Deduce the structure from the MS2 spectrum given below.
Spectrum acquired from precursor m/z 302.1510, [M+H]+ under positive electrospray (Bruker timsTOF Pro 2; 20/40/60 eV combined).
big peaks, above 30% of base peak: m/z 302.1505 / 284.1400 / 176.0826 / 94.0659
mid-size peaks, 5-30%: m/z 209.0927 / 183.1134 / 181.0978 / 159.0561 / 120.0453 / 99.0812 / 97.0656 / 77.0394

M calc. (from [M+H]+): 302.1510 - 1.0073 = 301.1437 Da
Formula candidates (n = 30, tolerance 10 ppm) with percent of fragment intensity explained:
C9H19N9OS +1.3 ppm, 64%
C16H19N3O3 +3.6 ppm, 100%
C11H20ClN7O +6.4 ppm, 78%
C10H20N7O2P +7.0 ppm, 98%
C9H16FN9O2 +8.7 ppm, 98%
Equal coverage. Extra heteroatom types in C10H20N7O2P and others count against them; C16H19N3O3 stands (+3.6 ppm, RDBE 9).
Which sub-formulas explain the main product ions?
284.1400 C16H18N3O2+, loss of water (H2O)
209.0927 C10H13N2O3+, loss of C6H7N
183.1134 C9H15N2O2+, loss of C7H5NO
181.0978 C9H13N2O2+, loss of C7H7NO
176.0826 C9H10N3O+, loss of C7H10O2
99.0812 C6H11O+, loss of C10H9N3O2
97.0656 C6H9O+, loss of C10H11N3O2
94.0659 C6H8N+, loss of C10H12N2O3
77.0394 C6H5+, loss of C10H15N3O3; phenyl
With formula C16H19N3O3, the structure that explains the spectrum is CC1COCCC1c1nc(CC(=O)Nc2ccccc2)no1.
Stereo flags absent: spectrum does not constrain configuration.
